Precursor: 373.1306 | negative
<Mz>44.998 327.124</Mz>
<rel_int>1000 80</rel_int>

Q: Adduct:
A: [M+HCOO]-
Q: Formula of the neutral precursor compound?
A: C20H16N4O
Q: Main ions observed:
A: 327.124 C20H15N4O-
Q: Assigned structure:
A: CNC(=O)c1ccc(-c2cnc3cnc(-c4ccccc4)cn23)cc1
Q: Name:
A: AZ32
Q: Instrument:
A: Orbitrap ID-X
Q: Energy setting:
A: 20% (normalized)
